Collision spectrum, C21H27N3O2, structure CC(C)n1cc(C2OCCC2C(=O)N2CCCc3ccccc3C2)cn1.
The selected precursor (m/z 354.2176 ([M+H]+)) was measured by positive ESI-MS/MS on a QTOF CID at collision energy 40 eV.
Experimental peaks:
big peaks (>30%): [105.070]
mid-size peaks (5-30%): [312.171 146.097 131.086]
small peaks (<5%): [354.216 226.134 174.092 69.034]
CCS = 183.0
